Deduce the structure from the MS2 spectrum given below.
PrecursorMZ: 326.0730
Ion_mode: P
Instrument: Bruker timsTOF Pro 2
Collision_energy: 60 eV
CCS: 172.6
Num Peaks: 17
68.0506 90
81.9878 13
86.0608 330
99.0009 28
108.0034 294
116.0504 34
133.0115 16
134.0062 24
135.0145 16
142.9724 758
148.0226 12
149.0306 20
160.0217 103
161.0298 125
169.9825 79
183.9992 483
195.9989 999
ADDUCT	[M+H]+
FRAGMENTS	195.9989 C9H7ClNS+; 183.9992 C8H7ClNS+; 161.0298 C9H7NS+; 160.0217 C9H6NS+; 86.0608 C4H8NO+
FORMULA	C14H16ClN3O2S
SMILES	O=C(NCCc1nc2cc(Cl)ccc2s1)C1CC(O)CN1
